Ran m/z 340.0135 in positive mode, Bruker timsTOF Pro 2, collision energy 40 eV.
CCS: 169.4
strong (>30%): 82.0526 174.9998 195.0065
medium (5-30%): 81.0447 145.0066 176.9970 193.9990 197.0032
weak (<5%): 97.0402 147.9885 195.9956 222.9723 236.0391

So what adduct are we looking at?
[M+H]+
Anyone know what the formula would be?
C11H9ClF3N3O2S
Deduce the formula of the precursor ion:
C11H10ClF3N3O2S+
Annotate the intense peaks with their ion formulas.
145.0066 C4H5N2O2S+, 82.0526 C4H6N2+, 81.0447 C4H5N2+
Which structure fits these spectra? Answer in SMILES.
Cn1cc(S(=O)(=O)Nc2ccc(Cl)cc2C(F)(F)F)cn1
